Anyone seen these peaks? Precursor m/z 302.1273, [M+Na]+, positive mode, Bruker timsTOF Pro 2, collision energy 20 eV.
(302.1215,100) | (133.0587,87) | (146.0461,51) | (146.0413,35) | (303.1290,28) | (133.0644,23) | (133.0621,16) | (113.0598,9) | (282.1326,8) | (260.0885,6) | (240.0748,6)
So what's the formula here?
C14H18FN3O2
Which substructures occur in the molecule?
benzene ring; aryl fluoride
SMILES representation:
Cc1nnc(COc2ccc(F)cc2OC(C)C)n1C
